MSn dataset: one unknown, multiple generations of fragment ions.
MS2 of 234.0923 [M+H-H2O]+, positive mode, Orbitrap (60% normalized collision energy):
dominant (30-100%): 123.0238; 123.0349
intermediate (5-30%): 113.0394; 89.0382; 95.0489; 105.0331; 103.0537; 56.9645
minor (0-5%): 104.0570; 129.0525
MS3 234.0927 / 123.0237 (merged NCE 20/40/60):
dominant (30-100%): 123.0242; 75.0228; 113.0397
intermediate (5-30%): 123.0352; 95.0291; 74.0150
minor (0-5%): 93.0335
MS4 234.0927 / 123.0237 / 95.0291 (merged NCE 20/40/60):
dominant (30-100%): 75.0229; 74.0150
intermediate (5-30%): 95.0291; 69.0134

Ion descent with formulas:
C13H13FNO2+, minus C6H9NO gives C7H4FO+, minus CO gives C6H4F+
{"formula": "C13H14FNO3", "smiles": "C(=O)(c1ccccc1F)N1CCCC(C(=O)O)C1"}
